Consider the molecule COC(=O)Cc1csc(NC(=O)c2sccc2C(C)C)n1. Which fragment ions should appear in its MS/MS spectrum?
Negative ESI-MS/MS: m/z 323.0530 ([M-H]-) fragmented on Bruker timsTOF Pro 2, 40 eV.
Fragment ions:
82.9964:36[C4H3S-] 96.9759:6 113.9779:5 125.0432:67[C7H9S-] 129.0015:23 137.9893:8[C5H2N2OS-] 138.9974:6[C5H3N2OS-] 164.9766:19[C6HN2O2S-] 193.0444:100 197.0039:7[C7H5N2O3S-] 291.0272:8[C13H11N2O2S2-] 323.0537:9[C14H15N2O3S2-]
